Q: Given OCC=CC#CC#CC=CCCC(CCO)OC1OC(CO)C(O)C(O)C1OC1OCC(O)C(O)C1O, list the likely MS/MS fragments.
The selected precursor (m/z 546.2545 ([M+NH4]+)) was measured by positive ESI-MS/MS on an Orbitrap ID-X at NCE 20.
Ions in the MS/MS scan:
217.122|100% <C14H17O2+>
71.049|76% <C4H7O+>
235.133|28% <C14H19O3+>
129.070|22% <C10H9+>
93.069|21% <C7H9+>
349.164|19% <C19H25O6+>
107.049|19% <C7H7O+>
133.049|18% <C5H9O4+>
129.091|17% <C7H13O2+>
143.085|17% <C11H11+>
199.112|17% <C14H15O+>
81.033|15% <C5H5O+>
